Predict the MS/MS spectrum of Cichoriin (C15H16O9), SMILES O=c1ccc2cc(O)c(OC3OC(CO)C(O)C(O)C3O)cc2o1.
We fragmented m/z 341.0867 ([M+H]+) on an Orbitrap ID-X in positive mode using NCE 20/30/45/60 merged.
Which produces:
123.0438 (20), 133.0282 (16, C8H5O2+), 135.0440 (3, C8H7O2+), 151.0388 (6, C8H7O3+), 179.0339 (100, C9H7O4+)
